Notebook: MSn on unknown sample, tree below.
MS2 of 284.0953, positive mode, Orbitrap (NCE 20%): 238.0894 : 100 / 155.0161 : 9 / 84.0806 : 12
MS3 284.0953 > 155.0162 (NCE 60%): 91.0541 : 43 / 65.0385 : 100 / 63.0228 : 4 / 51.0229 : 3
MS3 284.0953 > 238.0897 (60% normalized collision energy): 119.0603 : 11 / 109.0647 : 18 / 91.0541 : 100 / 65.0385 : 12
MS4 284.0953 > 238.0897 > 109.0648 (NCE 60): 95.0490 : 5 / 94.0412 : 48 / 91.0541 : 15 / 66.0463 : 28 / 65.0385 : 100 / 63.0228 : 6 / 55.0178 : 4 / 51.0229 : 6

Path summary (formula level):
C13H18NO4S+ -(C6H11NO2)-> C7H7O2S+
C13H18NO4S+ -(CH2O2)-> C12H16NO2S+
{"adduct": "[M+H]+", "formula": "C13H17NO4S", "smiles": "Cc1ccc(S(=O)(=O)N2CCCCC2C(=O)O)cc1"}
